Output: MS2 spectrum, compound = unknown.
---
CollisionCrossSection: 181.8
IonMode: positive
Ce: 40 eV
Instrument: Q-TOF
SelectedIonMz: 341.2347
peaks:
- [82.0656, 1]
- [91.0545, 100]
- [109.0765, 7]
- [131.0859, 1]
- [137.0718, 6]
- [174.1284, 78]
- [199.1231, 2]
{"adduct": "[M+H]+", "formula": "C20H28N4O", "smiles": "Cc1cc(C)n(CC(=O)N(C)C2CCCN(Cc3ccccc3)C2)n1"}
